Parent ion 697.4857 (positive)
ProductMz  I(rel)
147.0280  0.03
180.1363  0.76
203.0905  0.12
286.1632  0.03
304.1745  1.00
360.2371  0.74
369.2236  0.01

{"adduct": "[2M+Na]+", "neutral_mass": "337.2478", "formula": "C17H31N5O2", "precursor_ion": "C34H62N10NaO4+", "fragments": "360.2371 C17H31N5NaO2+, 304.1745 C13H23N5NaO2+, 203.0905 C8H12N4NaO+, 180.1363 C9H19NNaO+, 147.0280 C4H4N4NaO+", "groups": "alcohol; urea", "smiles": "CN(CC1(O)CCCCCC1)C(=O)NCc1ncnn1C(C)(C)C", "instrument": "Bruker timsTOF Pro 2", "collision_energy": "60 eV", "ccs": "273.0"}
